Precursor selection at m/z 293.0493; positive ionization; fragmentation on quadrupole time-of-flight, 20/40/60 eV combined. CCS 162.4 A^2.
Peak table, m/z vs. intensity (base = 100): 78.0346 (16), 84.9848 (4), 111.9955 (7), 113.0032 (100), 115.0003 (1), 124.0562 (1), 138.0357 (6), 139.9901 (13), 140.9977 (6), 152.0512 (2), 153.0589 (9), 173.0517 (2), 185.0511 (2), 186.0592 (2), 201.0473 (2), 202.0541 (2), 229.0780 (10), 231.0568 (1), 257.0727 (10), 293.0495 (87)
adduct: [M+H]+
formula: C14H10ClFN2O2
smiles: c1cc(F)cc2c1OCCN2C(=O)c1ccncc1Cl
